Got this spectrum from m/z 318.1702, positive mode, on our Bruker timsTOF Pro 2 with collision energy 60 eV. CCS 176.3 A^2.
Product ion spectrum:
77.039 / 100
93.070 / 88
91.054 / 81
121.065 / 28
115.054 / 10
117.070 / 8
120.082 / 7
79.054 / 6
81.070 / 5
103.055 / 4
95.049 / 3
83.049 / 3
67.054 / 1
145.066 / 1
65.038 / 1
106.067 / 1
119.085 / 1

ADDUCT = [M+H]+
FORMULA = C18H23NO4
SMILES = Cc1ccccc1C(CC(=O)O)NC(=O)C1CC12CCOCC2
